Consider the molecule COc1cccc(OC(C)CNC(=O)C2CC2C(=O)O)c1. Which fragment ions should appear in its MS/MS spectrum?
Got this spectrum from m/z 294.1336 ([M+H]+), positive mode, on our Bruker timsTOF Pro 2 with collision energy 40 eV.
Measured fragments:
tall [>30%] | 113.024 [C5H5O3+] 124.040 [C6H6NO2+] 152.072 [C8H10NO2+] 170.081 [C8H12NO3+]
medium [5-30%] | 84.044 [C4H6NO+] 85.028 [C4H5O2+] 94.029 [C5H4NO+] 95.013 [C5H3O2+] 112.040 [C5H6NO2+] 124.077 [C7H10NO+] 135.044 [C8H7O2+]
short [<5%] | 69.035 [C4H5O+] 81.070 [C6H9+] 96.081 [C6H10N+] 107.050 [C7H7O+] 110.062 [C6H8NO+] 125.059 [C7H9O2+] 126.066 149.096 [C10H13O+]
